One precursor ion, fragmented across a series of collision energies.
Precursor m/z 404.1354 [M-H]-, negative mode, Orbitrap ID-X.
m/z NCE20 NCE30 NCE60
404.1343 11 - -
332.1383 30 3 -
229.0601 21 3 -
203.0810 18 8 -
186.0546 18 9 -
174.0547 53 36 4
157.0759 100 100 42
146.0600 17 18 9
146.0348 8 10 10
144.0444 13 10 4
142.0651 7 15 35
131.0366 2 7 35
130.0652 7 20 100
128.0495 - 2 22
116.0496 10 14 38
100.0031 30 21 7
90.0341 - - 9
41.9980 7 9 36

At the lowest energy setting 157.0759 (C10H9N2-) is the base peak; at the highest, 130.0652 (C9H8N-) is.
{"formula": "C21H19N5O4", "smiles": "OC(=O)C(Cc1c[nH]c2ccccc12)NC(=O)C(C)n1nnc2ccccc2c1=O"}
